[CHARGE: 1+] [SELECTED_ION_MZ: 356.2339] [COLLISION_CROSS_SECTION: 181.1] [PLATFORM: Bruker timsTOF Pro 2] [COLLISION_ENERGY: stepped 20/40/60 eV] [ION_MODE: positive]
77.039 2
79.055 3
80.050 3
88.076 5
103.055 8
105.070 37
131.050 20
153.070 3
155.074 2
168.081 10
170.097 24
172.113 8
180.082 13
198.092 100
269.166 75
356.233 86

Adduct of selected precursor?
[M+H]+
Exact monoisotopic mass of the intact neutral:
355.2260
Main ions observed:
269.166 C17H21N2O+; 198.092 C13H12NO+; 180.082 C13H10N+; 170.097 C12H12N+; 105.070 C8H9+
Provide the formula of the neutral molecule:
C21H29N3O2
DBE:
9
Which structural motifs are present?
amide, tertiary amine, benzene ring, morpholine
Structure, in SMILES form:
CC(C)(CNC(=O)c1cccn1CCc1ccccc1)N1CCOCC1
